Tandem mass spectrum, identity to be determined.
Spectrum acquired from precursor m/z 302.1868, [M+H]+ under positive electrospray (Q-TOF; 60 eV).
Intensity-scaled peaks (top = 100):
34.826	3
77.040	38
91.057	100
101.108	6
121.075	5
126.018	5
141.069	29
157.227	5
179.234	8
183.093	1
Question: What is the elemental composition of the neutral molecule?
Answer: C17H23N3O2
Question: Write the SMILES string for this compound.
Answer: Cc1c(C2OCCC2NCc2ccc(CO)cc2)cnn1C
